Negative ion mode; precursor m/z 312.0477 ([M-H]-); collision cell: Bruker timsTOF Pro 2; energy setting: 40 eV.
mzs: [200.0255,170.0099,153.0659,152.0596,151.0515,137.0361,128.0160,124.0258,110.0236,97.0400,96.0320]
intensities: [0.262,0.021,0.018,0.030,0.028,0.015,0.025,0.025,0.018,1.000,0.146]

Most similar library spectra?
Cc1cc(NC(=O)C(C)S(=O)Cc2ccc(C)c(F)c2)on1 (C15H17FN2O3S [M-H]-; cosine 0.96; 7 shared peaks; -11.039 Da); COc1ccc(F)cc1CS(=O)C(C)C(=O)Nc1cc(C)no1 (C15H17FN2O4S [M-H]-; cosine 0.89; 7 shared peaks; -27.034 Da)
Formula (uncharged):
C12H15N3O3S2
Tentative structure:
Cc1cc(NC(=O)C(C)S(=O)Cc2csc(C)n2)on1
